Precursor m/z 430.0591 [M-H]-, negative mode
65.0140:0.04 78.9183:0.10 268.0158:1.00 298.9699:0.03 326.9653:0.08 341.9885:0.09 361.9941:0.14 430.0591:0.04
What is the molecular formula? C19H12F3N5O2S
What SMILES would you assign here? O=C(NN=Cc1cccc(O)c1)c1cc2nc(-c3cccs3)cc(C(F)(F)F)n2n1
Instrument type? Orbitrap ID-X
Energy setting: stepped or merged NCE 20/30/60
